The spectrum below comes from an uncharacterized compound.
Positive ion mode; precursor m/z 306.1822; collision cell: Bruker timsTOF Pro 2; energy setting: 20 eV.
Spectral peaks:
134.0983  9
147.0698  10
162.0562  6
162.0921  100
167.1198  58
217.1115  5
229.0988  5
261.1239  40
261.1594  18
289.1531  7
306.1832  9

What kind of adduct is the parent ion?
[M+H]+
Neutral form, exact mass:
305.1739
Fragment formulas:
261.1594 C15H21N2O2+, 261.1239 C14H17N2O3+, 229.0988 C13H13N2O2+, 217.1115 C13H15NO2+, 162.0921 C10H12NO+, 147.0698 C9H9NO+, 134.0983 C9H12N+
What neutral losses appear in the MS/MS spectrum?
CH3NO (formamide (or NH3 + CO)) to 261.1594; C2H7N (dimethylamine or ethylamine) to 261.1239
From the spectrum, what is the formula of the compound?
C16H23N3O3
Inferred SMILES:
COC1CC(C(N)=O)N(C(=O)c2ccc(CN(C)C)cc2)C1
